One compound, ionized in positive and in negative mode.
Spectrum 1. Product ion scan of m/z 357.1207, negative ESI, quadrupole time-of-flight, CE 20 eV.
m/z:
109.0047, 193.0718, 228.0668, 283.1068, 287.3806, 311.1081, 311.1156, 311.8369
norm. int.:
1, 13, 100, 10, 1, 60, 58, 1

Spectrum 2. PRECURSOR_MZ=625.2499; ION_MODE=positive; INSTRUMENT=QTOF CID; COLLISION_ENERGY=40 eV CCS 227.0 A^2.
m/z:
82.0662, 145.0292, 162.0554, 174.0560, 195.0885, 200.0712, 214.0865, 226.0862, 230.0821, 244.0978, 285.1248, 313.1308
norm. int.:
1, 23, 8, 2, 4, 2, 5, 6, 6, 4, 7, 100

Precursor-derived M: 312.1225 from 357.1207 as [M+HCOO]-, 312.1213 from 625.2499 as [2M+H]+.
1. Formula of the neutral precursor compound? C16H16N4O3
2. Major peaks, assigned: from the [2M+H]+ precursor, 313.1308 C16H17N4O3+; 230.0821 C13H12NO3+; 226.0862 C14H12NO2+; 162.0554 C9H8NO2+; 145.0292 C9H5O2+
3. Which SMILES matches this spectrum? O=C(c1cc2ccccc2o1)N1CCC(O)(Cn2ccnn2)C1
